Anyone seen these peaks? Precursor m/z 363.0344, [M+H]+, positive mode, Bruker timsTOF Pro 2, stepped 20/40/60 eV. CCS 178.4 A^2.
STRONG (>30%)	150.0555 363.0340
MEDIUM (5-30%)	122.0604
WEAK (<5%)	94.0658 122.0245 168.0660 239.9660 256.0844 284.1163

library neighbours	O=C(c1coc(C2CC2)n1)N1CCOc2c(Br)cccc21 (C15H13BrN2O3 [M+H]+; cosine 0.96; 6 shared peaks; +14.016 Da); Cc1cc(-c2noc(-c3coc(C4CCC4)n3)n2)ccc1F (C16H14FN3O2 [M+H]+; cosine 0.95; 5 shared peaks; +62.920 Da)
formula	C16H15BrN2O3
fragments	150.0555 C8H8NO2+; 122.0604 C7H8NO+; 94.0658 C6H8N+
groups	amide, benzene ring, aryl bromide
smiles	O=C(c1coc(C2CCC2)n1)N1CCOc2c(Br)cccc21
